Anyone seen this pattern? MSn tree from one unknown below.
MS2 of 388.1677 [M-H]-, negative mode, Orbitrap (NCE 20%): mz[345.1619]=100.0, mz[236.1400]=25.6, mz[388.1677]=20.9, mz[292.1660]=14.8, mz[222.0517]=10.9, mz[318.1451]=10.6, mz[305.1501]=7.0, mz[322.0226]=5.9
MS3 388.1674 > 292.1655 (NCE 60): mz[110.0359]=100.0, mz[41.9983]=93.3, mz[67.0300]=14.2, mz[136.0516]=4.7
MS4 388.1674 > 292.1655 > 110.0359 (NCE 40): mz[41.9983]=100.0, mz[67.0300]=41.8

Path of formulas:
C17H24F2N3O5- -(C2H2F2O2)-> C15H22N3O3- -(C11H18O2)-> C4H4N3O-
FORMULA	C17H25F2N3O5
SMILES	C(CC)C(CCC)C(=O)Nc1ccn(C2OC(CO)C(O)C2(F)F)c(=O)n1
